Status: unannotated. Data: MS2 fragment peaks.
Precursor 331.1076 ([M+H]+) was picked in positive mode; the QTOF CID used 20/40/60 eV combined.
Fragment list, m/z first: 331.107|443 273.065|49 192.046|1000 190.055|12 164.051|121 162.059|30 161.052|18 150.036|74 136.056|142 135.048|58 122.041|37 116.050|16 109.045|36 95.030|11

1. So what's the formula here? C15H14F4N2O2
2. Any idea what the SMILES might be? FC(F)(F)CN(CC=C)C(=O)c1cc2c(cc1F)NC(=O)CC2
3. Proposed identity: 7-fluoro-2-oxo-N-(prop-2-en-1-yl)-N-(2,2,2-trifluoroethyl)-1,2,3,4-tetrahydroquinoline-6-carboxamide
